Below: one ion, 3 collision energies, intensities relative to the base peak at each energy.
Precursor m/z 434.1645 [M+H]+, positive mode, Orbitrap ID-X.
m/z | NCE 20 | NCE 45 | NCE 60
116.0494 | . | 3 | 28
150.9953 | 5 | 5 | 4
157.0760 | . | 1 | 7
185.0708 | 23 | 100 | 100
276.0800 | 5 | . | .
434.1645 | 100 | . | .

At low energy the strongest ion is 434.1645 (C23H24N5O2S+), but at high energy 185.0708 (C11H9N2O+) outgrows it.
fragments	185.0708 C11H9N2O+
formula	C23H23N5O2S
smiles	Cn1nc(-c2ccccc2)cc1C(=O)N1CCCC(Cc2nc(-c3ccsc3)no2)C1
